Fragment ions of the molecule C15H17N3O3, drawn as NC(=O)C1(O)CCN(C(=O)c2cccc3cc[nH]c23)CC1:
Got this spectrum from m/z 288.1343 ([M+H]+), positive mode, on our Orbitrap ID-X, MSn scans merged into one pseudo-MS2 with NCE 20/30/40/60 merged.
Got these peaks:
63.023 -> I=18
79.054 -> I=3
89.038 -> I=77
95.049 -> I=4
106.065 -> I=4
107.049 -> I=8
116.049 -> I=25
127.086 -> I=6
134.060 -> I=73
144.044 -> I=100
144.055 -> I=16
288.135 -> I=5
